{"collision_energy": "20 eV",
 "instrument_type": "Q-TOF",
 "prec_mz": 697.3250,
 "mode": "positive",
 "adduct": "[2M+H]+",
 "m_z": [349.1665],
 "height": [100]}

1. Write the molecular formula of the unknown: C20H20N4O2
